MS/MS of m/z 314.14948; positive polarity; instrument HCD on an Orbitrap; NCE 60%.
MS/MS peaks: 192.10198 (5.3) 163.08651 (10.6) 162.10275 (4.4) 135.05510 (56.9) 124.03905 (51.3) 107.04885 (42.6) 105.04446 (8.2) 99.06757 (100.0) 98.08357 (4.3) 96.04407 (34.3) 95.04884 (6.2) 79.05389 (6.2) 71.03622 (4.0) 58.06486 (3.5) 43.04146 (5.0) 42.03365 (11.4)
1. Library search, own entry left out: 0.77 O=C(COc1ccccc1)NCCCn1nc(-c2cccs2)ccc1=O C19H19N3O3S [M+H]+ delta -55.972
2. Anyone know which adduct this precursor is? [M+H]+
3. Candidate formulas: C15H21F2N3S (-0.7 ppm), C13H23F3NO2P (+1.1 ppm), C12H20ClN7O (+1.3 ppm), C17H19N3O3 (-1.4 ppm), C8H21FN7O3P (-1.8 ppm); 17 CHNOPSFCl formulas within 5 ppm
4. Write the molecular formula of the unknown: C17H19N3O3
5. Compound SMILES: O=C(COc1ccccc1)NCCCNC(=O)c1ccccn1
6. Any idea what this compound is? N-{3-[(2-phenoxyacetyl)amino]propyl}-2-pyridinecarboxamide
